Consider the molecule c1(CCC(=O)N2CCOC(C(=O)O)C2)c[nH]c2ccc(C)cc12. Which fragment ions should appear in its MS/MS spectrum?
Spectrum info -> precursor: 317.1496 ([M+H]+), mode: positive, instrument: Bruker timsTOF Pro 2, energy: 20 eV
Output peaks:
144.0812 Th, 100; 186.0919 Th, 40; 132.0661 Th, 32; 317.1503 Th, 22; 86.0600 Th, 2
